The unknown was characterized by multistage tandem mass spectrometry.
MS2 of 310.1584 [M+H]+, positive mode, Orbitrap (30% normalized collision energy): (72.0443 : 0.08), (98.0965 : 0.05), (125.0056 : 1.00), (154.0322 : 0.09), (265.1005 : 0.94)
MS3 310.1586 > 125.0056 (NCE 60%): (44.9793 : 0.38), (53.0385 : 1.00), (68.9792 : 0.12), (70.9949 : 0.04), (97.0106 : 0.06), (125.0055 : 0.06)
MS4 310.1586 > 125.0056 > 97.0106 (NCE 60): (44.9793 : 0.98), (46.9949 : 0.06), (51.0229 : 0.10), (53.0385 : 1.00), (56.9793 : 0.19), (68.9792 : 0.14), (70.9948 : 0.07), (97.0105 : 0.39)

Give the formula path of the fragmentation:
C15H24N3O2S+ -(C9H19N3O)-> C6H5OS+ -(CO)-> C5H5S+
Chemical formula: C15H23N3O2S. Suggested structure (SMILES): Cc1csc(C(=O)NCC2CCN(C(=O)N(C)C)CC2)c1.
